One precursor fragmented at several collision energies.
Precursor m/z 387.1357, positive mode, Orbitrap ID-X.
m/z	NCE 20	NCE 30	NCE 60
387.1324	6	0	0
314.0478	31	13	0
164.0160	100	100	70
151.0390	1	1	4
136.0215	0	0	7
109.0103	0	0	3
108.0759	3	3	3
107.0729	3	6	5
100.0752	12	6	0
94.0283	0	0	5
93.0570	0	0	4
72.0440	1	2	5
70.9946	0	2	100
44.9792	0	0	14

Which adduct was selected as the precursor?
[M+H]+
What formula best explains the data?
C20H22N2O4S
Inferred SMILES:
CCN(CC)C(=O)c1ccc(OCc2csc(-c3ccco3)n2)c(OC)c1
Substance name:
N,N-diethyl-4-{[2-(2-furyl)-1,3-thiazol-4-yl]methoxy}-3-methoxybenzamide
